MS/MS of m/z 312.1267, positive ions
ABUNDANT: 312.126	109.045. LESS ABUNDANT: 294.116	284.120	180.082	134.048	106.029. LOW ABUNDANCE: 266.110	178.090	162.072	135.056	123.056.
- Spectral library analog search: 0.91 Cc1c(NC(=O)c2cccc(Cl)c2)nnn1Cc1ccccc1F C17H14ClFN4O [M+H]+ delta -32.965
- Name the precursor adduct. [M+H]+
- Anyone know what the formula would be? C16H14FN5O
- Precursor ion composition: C16H15FN5O+
- What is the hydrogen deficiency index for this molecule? 12
- Compound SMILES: Cc1c(NC(=O)c2cccnc2)nnn1Cc1ccccc1F
- Instrument: Bruker timsTOF Pro 2
- Which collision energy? 20 eV
